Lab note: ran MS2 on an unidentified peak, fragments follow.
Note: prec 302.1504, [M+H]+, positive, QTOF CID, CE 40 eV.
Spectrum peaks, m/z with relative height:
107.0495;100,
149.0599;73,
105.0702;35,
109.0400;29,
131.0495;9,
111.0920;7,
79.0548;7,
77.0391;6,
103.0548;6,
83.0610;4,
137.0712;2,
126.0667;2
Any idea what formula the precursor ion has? C16H20N3O3+. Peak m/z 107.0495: C7H7O+. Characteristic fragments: 77.0391 = phenyl. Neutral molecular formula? C16H19N3O3. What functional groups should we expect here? carboxylic acid, amide, benzene ring, pyrazole. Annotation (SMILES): C(NC(=O)c1cc(C)nn1CC)c1ccc(CC(=O)O)cc1.
